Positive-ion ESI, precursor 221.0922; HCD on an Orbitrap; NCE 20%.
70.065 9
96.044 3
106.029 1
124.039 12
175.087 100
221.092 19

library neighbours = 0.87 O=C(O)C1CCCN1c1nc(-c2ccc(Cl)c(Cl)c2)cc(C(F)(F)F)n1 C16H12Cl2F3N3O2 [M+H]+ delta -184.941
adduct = [M+H]+
candidate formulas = C11H12N2O3 (+0.6 ppm), C9H14F2N2S (+1.6 ppm), C6H13ClN6O (+4.5 ppm), C8H13FN2O4 (-4.6 ppm)
formula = C11H12N2O3
fragments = 175.087 C10H11N2O+, 124.039 C6H6NO2+, 70.065 C4H8N+
diagnostic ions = 70.065 = pyrrolinium (proline/pyrrolidine immonium)
groups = carboxylic acid, amide, pyridine, pyrrolidine
smiles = c1cccnc1C(=O)N1CCCC1C(=O)O
